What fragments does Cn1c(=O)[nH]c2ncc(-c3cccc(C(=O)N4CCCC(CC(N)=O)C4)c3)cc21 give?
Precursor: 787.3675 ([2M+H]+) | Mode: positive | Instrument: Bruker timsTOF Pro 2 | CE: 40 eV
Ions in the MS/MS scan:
m_z = 125.108, height = 3
m_z = 252.077, height = 22
m_z = 377.162, height = 9
m_z = 394.188, height = 100
